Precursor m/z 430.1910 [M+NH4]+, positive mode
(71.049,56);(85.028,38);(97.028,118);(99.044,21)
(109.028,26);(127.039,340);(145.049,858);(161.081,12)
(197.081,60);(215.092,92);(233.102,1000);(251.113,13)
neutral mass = 412.1581
formula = C16H28O12
fragments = 233.102 C10H17O6+, 215.092 C10H15O5+, 197.081 C10H13O4+, 145.049 C6H9O4+, 127.039 C6H7O3+, 97.028 C5H5O2+, 85.028 C4H5O2+, 71.049 C4H7O+
smiles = CC(C)C(=O)OC1C(O)C(CO)OC(OC2OC(CO)C(O)C(O)C2O)C1O
name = alpha-D-Glucopyranoside, alpha-D-glucopyranosyl, 3-(2-methylpropanoate)
instrument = Orbitrap ID-X
collision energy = 20% (normalized)
